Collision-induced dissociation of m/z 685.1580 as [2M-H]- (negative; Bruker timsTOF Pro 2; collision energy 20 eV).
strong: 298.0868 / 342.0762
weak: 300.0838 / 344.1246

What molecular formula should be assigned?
C13H17N3O6S
Key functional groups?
carboxylic acid, amide, methoxy, aniline nitrogen, sulfonamide, benzene ring
Resolved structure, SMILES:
O=S(N)(=O)N1CCc2ccc(NC(=O)C(C)(OC)C(=O)O)cc21
